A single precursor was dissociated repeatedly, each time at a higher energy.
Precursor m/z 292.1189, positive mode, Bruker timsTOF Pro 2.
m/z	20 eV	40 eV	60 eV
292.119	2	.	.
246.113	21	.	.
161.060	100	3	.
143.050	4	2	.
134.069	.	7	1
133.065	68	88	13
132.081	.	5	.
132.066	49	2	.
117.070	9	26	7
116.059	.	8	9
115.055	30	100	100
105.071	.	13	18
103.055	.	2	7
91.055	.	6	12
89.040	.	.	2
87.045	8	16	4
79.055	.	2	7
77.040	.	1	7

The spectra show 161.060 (C10H9O2+) as the strongest signal at low energy, with 115.055 (C9H7+) taking its place at high energy.
Which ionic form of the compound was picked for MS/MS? [M+H]+. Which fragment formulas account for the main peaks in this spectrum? 246.113 C14H16NO3+; 161.060 C10H9O2+; 133.065 C9H9O+; 132.066 C5H10NO3+; 117.070 C9H9+; 115.055 C9H7+; 105.071 C8H9+; 91.055 C7H7+. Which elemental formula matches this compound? C15H17NO5. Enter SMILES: O1CCOC(C(=O)NC2CC(C(=O)O)c3ccccc32)C1. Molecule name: 3-(1,4-dioxane-2-amido)-2,3-dihydro-1H-indene-1-carboxylic acid.
